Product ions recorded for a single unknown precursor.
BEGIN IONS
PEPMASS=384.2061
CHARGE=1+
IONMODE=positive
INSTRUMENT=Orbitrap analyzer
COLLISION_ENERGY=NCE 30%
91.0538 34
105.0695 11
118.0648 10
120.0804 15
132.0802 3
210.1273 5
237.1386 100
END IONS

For [M+H]+ the neutral molecule weighs 384.2061 - 1.0073 = 383.1988.
Formula: C25H25N3O, -2.5 ppm, RDBE 15 (one of 23 candidates at 5 ppm).
Fragment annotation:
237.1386 C16H17N2+, loss of C9H9NO
120.0804 C8H10N+, loss of C17H16N2O
118.0648 C8H8N+, loss of C17H18N2O
105.0695 C8H9+, loss of C17H17N3O
91.0538 C7H7+, loss of C18H19N3O; benzyl/tropylium
Interpreted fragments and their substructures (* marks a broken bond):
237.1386 *C(c1ccc(C)cc1)N(*)N=C(C)c1ccccc1
120.0804 *N=C(C)c1ccccc1
118.0648 *N=C(C)c1ccccc1
105.0695 *C(*)c1ccc(C)cc1
Taken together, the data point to CC(=NN1C(=O)CN(Cc2ccccc2)C1c1ccc(C)cc1)c1ccccc1 (C25H25N3O).
